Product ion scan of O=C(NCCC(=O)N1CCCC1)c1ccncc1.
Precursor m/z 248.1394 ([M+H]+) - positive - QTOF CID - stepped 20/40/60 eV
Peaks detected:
72.0809 342
78.0340 99
79.0418 798
98.0603 47
106.0291 232
107.0365 178
107.0608 24
123.0559 141
126.0917 396
135.0561 999
177.0667 551
248.1397 395
